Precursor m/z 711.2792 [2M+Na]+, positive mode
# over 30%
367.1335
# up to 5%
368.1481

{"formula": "C15H19F3N4O2", "instrument": "Bruker timsTOF Pro 2", "collision_energy": "60 eV", "ccs": "250.8"}
